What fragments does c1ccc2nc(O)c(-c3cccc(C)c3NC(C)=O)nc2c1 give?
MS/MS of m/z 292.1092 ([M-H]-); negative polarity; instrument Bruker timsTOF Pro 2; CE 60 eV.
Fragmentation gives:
115.030	5 = C7H3N2-
117.046	2 = C7H5N2-
217.066	10
222.103	8 = C14H12N3-
231.080	35
232.088	100 = C15H10N3-
248.082	2 = C15H10N3O-
Collision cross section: 171.4
